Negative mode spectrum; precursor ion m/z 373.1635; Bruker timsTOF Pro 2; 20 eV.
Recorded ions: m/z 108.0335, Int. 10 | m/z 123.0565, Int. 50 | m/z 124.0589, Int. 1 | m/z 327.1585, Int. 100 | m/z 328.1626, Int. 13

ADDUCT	[M+HCOO]-
NEUTRAL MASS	328.1648
PRECURSOR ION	C17H21N6O4-
FRAGMENTS	327.1585 C16H19N6O2-, 123.0565 C6H7N2O-
NEUTRAL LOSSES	CH2O2 (formic acid from the adduct) to 327.1585
FORMULA	C16H20N6O2
RDBE	10
GROUPS	methoxy; urea; pyridine; piperidine; pyrimidine
SMILES	COc1ccc(NC(=O)NC2CCN(c3ncccn3)CC2)cn1
